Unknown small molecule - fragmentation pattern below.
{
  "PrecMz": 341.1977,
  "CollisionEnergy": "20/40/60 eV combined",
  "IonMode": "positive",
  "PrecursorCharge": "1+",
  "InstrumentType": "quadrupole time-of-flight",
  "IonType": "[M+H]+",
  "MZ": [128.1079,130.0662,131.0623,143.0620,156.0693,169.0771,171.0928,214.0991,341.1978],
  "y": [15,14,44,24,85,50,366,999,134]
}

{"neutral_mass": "340.1899", "formula": "C19H24N4O2", "rdbe": "10", "groups": "urea, benzene ring, pyrrolidine, imidazole", "smiles": "O=C(NCc1nc2ccccc2n1C1CC1)N1CCC2(CCOC2)C1"}
